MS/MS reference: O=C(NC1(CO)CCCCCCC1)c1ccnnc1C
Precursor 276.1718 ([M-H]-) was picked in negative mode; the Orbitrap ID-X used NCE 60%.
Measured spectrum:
93.045, 1.00 [C5H5N2-] | 41.998, 0.34 [CNO-] | 65.039, 0.06 [C5H5-]
